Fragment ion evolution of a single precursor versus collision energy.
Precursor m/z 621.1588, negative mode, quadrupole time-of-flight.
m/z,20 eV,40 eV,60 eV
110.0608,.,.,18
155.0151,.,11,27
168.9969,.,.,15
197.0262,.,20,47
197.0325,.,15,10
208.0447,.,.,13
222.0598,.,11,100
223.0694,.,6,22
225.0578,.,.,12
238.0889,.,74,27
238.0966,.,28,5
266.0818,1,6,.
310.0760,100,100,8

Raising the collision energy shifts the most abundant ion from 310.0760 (C14H16NO5S-) to 222.0598 (C11H12NO2S-).
Q: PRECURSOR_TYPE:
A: [2M-H]-
Q: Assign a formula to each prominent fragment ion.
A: 310.0760 C14H16NO5S-, 222.0598 C11H12NO2S-, 208.0447 C10H10NO2S-, 168.9969 C7H5O3S-, 110.0608 C6H8NO-
Q: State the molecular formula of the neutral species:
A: C14H17NO5S
Q: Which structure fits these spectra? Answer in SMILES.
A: CC(C(=O)O)N(C(=O)c1ccc(S(C)(=O)=O)cc1)C1CC1
Q: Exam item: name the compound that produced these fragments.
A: 2-[N-cyclopropyl-1-(4-methanesulfonylphenyl)formamido]propanoic acid
